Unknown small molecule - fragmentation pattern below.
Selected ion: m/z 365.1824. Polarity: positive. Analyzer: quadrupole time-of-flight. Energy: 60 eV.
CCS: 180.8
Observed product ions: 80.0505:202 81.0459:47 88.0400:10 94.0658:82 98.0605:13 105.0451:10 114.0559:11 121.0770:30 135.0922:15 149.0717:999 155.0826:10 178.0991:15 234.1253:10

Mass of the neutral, [M+H]+ basis: 365.1824 - 1.0073 = 364.1751 Da
formula_candidates=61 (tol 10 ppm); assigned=C17H24N4O5; error=+1.2 ppm; rdbe=8
Observed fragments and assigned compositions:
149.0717 C8H9N2O+, loss of C9H16N2O4
121.0770 C7H9N2+, loss of C10H16N2O5
94.0658 C6H8N+, loss of C11H17N3O5
81.0459 C4H5N2+, loss of C13H20N2O5
80.0505 C5H6N+, loss of C12H19N3O5
Possible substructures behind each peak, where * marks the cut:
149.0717 *C(=O)c1cc(C2CC2)n(C)n1
121.0770 *c1cc(C2CC2)n(C)n1
81.0459 *c1cc(*)n(C)n1
So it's CC(=O)N(CC(=O)O)CC1CN(C(=O)c2cc(C3CC3)n(C)n2)CCO1, which fits C17H24N4O5.
